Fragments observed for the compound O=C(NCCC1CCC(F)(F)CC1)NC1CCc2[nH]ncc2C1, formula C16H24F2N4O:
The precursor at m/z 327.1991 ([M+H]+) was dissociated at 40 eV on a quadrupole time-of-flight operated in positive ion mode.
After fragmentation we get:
- over 30%: 121.077 [C7H9N2+]
- 5 to 30%: 94.065 [C6H8N+]	138.103	164.083 [C8H10N3O+]
- up to 5%: 79.055	107.086
